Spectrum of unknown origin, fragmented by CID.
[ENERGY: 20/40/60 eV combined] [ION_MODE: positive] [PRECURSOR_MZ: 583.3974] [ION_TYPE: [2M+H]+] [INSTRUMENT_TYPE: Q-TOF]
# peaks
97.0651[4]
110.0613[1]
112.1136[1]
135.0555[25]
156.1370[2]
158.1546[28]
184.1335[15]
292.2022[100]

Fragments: 292.2022 C16H26N3O2+; 158.1546 C9H20NO+; 135.0555 C7H7N2O+
Formula: C16H25N3O2
Groups: urea; pyridine
Smiles: CCCN(CC1CCCCO1)C(=O)Nc1ccncc1C
